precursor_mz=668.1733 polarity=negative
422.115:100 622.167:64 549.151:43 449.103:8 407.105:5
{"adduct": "[M+HCOO]-", "neutral_mass": "623.1762", "formula": "C29H27F2N7O5S", "fragments": "622.167 C29H26F2N7O5S-", "neutral_losses": "CH2O2 (formic acid from the adduct) to 622.167", "class": "Benzenoids > Benzene and substituted derivatives > N-phenylureas", "groups": "methoxy; tertiary amine; urea; benzene ring; thiophene; pyrimidine; aryl fluoride", "smiles": "CONC(=O)Nc1ccc(-c2sc3c(c2CN(C)C)c(=O)n(-c2ccc(OC)nn2)c(=O)n3Cc2c(F)cccc2F)cc1", "name": "Relugolix", "instrument": "Orbitrap ID-X", "collision_energy": "20% (normalized)"}
